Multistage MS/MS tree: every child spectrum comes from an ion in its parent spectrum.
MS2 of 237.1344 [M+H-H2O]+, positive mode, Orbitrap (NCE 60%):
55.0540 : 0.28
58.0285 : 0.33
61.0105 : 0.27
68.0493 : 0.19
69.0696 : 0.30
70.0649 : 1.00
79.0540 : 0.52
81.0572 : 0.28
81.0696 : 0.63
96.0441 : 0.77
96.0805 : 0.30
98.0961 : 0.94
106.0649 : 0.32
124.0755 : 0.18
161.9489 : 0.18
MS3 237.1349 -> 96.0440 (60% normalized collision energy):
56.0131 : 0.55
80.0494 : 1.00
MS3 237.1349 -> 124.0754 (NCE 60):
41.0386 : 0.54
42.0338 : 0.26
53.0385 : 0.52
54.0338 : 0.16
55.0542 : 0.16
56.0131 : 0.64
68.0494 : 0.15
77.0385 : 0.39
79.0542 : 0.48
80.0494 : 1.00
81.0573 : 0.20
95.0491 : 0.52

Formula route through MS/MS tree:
C11H17N4O2+ -(C6H11N3O)-> C5H6NO+
C11H17N4O2+ -(C4H7N3O)-> C7H10NO+
Provide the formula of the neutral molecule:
C11H18N4O3
Canonical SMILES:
Cc1nc(CNC(=O)N2CCCC(C)(O)C2)no1
